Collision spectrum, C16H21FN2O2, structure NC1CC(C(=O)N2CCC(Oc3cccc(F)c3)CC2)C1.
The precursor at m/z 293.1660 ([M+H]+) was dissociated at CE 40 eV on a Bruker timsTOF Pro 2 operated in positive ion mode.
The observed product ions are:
Major, > 30 %: m/z 196.113 [C11H15FNO+], 98.060 [C5H8NO+], 84.081 [C5H10N+], 70.065 [C4H8N+]
Moderate, 5–30 %: m/z 276.140 [C16H19FNO2+], 222.093 [C12H13FNO2+], 194.062 [C10H9FNO2+], 164.107 [C10H14NO+], 151.056 [C9H8FO+], 125.040 [C7H6FO+], 110.060 [C6H8NO+], 95.029 [C6H4F+]
Ion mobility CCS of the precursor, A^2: 176.4
